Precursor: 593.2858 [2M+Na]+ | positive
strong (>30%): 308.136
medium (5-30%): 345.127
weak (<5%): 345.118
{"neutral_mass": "285.1477", "formula": "C16H19N3O2", "instrument": "Bruker timsTOF Pro 2", "collision_energy": "stepped 20/40/60 eV", "ccs": "242.8"}
